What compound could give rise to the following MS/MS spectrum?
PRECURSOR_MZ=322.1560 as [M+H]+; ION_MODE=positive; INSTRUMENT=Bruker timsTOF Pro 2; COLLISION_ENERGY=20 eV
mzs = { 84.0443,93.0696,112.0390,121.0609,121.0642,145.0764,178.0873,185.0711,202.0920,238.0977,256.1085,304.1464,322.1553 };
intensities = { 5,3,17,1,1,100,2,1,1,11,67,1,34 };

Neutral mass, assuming [M+H]+: 322.1560 - 1.0073 = 321.1487 Da.
The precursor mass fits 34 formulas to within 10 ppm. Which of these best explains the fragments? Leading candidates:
C17H24NO3P -2.0 ppm, 99%
C19H19N3O2 +3.1 ppm, 99%
C14H25FNO4P -5.6 ppm, 94%
C12H16FN9O +7.9 ppm, 99%
Parsimony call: C19H19N3O2 (+3.1 ppm, RDBE 12) beats C17H24NO3P, which covers the fragments equally but needs more heteroatom kinds.
So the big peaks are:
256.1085 C14H14N3O2+, loss of C5H6
238.0977 C14H12N3O+, loss of C5H8O
145.0764 C9H9N2+, loss of C10H11NO2
112.0390 C5H6NO2+, loss of C14H14N2
84.0443 C4H6NO+, loss of C15H14N2O
ID: O=C(CNC(=O)C1CC2C=CC1C2)Nc1cccc2cccnc12  FORMULA: C19H19N3O2
